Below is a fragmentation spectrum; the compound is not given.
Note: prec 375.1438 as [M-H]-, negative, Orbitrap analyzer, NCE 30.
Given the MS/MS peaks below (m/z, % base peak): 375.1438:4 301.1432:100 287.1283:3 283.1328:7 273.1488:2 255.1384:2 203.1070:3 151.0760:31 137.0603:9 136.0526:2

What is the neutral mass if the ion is [M-H]-? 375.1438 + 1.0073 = 376.1511 Da.
53 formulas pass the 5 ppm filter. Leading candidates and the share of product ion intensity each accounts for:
C14H25N4O6P -0.3 ppm, 100%
C15H25ClN4O5 -0.7 ppm, 100%
C20H24O7 -3.0 ppm, 100%
Rather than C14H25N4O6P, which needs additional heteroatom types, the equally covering C20H24O7 is selected (-3.0 ppm, RDBE 9).
Fragment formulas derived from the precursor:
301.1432 C18H21O4-, loss of C2H2O3
283.1328 C18H19O3-, loss of C2H4O4
151.0760 C9H11O2-, loss of C11H12O5
137.0603 C8H9O2-, loss of C12H14O5
Here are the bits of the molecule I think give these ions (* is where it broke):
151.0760 *CC1C(C)=CC(=O)C(O)C1(*)C
137.0603 *C1C(C)=CC(=O)C(O)C1(*)C
Everything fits Ailanthone, C20H24O7, SMILES C=C1C(O)C2(O)OCC34C(CC5C(C)=CC(=O)C(O)C5(C)C23)OC(=O)CC14.
Producing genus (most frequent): Ailanthus
